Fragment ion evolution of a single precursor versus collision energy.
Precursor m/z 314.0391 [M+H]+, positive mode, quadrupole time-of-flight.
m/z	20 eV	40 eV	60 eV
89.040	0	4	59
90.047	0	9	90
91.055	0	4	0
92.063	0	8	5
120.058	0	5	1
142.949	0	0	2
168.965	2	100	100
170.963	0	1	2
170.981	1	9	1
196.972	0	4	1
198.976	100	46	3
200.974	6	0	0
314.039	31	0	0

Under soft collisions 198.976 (C8H8BrO+) leads; under hard collisions 168.965 (C7H6Br+) leads.
formula	C13H16BrNO3
smiles	COc1ccc(Br)cc1CN1CCCC1C(=O)O
